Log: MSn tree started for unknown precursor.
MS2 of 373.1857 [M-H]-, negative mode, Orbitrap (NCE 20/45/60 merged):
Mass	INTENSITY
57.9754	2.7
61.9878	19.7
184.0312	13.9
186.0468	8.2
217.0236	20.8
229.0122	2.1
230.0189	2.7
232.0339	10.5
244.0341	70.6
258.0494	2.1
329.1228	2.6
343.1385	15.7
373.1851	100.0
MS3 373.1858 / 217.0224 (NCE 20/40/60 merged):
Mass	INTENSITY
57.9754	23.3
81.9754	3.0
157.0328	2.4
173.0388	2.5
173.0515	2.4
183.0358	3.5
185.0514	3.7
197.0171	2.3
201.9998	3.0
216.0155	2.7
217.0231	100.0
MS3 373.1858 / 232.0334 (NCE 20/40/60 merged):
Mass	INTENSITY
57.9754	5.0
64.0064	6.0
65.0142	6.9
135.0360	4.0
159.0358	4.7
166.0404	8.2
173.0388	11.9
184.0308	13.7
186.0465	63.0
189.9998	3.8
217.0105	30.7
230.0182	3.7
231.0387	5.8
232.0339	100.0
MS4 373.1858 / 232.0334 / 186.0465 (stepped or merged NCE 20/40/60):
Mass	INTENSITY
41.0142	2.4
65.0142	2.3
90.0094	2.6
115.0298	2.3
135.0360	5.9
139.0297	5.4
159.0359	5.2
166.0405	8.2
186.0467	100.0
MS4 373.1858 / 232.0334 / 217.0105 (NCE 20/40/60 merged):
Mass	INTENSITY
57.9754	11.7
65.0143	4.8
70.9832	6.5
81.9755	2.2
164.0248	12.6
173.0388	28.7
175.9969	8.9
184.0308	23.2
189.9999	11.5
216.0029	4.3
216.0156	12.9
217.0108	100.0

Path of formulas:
C20H26FN4S-, minus C9H19N gives C11H7FN3S-, minus CH2S gives C10H5FN3-
C20H26FN4S-, minus C9H19N gives C11H7FN3S-, minus CH3 gives C10H4FN3S-
Formula: C20H27FN4S
Smiles: CCN(CC)CCCC(C)Nc1c(C#N)c(SC)nc2ccc(F)cc12
Name: 4-))4-(Diethylamino)-1-methylbutyl(amino-6-fluoro-2-(methylsulfanyl)-3-quinolinecarbonitrile
